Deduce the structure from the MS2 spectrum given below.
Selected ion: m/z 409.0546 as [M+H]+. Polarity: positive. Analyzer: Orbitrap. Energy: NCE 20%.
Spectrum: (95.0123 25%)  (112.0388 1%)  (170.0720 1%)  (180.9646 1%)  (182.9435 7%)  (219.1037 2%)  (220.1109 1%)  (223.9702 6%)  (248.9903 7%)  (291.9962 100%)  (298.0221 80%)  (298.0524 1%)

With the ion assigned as [M+H]+, the free molecule has mass 409.0546 - 1.0073 = 408.0473.
The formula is C21H17BrN2O2 (0.0 ppm, RDBE 14).
Peak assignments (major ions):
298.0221 C16H13BrN+, loss of C5H5NO2
291.9962 C13H11BrNO2+, loss of C8H7N
223.9702 C9H7BrNO+, loss of C12H11NO
95.0123 C5H3O2+, loss of C16H15BrN2
Cleavage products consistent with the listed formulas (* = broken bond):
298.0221 *CC(c1ccc(Br)cc1)c1c[nH]c2ccccc12
291.9962 *C(CNC(=O)c1ccco1)c1ccc(Br)cc1
223.9702 *C(=O)NCC(*)c1ccc(Br)cc1
95.0123 *C(=O)c1ccco1
The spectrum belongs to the C21H17BrN2O2 compound O=C(NCC(c1ccc(Br)cc1)c1c[nH]c2ccccc12)c1ccco1.
